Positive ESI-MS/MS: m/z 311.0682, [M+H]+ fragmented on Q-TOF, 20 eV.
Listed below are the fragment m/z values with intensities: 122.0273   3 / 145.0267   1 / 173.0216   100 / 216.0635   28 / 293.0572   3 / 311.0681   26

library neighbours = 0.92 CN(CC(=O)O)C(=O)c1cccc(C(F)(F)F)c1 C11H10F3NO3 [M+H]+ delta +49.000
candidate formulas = C9H18F3O4PS (-2.0 ppm), C11H13F3N2O3S (+3.3 ppm), C19H15ClS (+8.5 ppm); 78 CHNOPSFCl formulas within 10 ppm
formula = C11H13F3N2O3S
rdbe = 5
smiles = CS(=O)(=O)NCCNC(=O)c1ccc(C(F)(F)F)cc1
